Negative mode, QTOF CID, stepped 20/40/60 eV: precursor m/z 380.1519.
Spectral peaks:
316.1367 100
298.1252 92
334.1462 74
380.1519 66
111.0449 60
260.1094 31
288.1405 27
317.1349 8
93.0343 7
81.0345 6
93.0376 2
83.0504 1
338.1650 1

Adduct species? [M+HCOO]-. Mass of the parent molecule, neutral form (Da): 335.1533. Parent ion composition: C19H23FNO6-. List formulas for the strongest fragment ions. 334.1462 C18H21FNO4-; 316.1367 C18H19FNO3-; 298.1252 C18H17FNO2-; 288.1405 C17H19FNO2-; 260.1094 C15H15FNO2-; 111.0449 C6H7O2-; 93.0343 C6H5O-; 81.0345 C5H5O-. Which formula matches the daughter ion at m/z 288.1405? C17H19FNO2-. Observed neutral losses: CH2O2 (formic acid from the adduct) to 334.1462. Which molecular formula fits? C18H22FNO4. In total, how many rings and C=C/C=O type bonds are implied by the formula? 8. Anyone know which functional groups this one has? amide, alcohol, benzene ring, aryl fluoride. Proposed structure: O=C(NC1CCC(c2cccc(F)c2)C1)C1=CC(O)C(O)C(O)C1.
